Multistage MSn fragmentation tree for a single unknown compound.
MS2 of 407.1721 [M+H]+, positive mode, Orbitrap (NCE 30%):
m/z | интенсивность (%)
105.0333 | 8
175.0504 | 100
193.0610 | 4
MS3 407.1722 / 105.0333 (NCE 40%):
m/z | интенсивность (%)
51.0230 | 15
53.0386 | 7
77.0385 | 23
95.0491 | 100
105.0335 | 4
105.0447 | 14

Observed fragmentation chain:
C22H23N4O4+, minus C15H18N4O3 gives C7H5O+
- What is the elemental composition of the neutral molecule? C22H22N4O4
- Structure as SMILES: C1CN(C(=O)C(=O)c2c[nH]c3nccc(OC)c23)C(C)CN1C(=O)c1ccccc1
